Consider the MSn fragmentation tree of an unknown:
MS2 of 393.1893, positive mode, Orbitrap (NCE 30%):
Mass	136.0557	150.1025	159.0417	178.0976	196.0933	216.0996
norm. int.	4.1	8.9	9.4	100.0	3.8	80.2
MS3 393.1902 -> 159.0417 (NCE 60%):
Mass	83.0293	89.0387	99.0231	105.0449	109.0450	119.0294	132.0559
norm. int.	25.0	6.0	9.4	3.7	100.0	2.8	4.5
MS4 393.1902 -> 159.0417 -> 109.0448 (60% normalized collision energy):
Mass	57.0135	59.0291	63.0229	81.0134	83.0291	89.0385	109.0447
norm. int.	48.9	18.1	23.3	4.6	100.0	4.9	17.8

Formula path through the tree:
C20H24F3N4O+ -(C12H18N4O)-> C8H6F3+ -(CF2)-> C7H6F+
{"adduct": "[M+H]+", "formula": "C20H23F3N4O", "smiles": "NCC1CCCn2ncc(C(=O)N(Cc3ccccc3C(F)(F)F)C3CC3)c21"}
